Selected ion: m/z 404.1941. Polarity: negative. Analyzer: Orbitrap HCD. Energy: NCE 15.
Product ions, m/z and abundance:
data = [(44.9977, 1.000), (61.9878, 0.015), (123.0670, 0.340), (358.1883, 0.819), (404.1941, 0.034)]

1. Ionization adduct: [M+HCOO]-
2. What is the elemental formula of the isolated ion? C19H26N5O5-
3. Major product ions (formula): 358.1883 C18H24N5O3-; 123.0670 C5H7N4-
4. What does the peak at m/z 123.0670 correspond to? C5H7N4-
5. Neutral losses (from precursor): CH2O2 (formic acid from the adduct) to 358.1883
6. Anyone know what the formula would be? C18H25N5O3
7. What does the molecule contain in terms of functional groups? methoxy; urea; benzene ring
8. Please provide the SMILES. COc1ccc(CC(C)CNC(=O)N2CCn3cnnc3C2)cc1OC
